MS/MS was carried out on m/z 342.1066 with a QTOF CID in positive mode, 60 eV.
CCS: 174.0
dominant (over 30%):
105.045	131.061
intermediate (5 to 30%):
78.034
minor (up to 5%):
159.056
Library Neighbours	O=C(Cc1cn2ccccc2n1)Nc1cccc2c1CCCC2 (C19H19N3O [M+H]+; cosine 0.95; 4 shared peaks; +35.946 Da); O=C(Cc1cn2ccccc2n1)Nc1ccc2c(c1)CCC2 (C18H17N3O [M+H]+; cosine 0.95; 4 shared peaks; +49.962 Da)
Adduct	[M+H]+
Neutral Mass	341.0987
Candidate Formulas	C15H14F3N3O3 (+1.8 ppm), C11H18F6NO2P (+4.1 ppm), C13H14ClF2N7 (+7.6 ppm), C10H12F5N7O (-8.9 ppm); 79 CHNOPSFCl formulas within 10 ppm
Formula	C15H14F3N3O3
Precursor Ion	C15H15F3N3O3+
Smiles	O=C(O)C1CN(C(=O)Cc2cn3ccccc3n2)CC1C(F)(F)F
